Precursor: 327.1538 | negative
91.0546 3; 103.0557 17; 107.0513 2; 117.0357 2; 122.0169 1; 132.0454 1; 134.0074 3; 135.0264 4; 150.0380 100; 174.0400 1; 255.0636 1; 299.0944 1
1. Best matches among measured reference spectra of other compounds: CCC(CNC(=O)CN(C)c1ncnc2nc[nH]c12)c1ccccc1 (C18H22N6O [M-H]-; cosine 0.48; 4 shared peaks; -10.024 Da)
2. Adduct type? [M-H]-
3. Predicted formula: C19H24N2OS
4. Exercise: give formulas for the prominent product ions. 150.0380 C8H8NS-; 135.0264 C8H7S-; 103.0557 C8H7-
5. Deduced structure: CCSc1ccc(C(C)NC(=O)C(CN)c2ccccc2)cc1
6. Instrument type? Bruker timsTOF Pro 2
7. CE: 40 eV
8. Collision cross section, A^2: 186.3
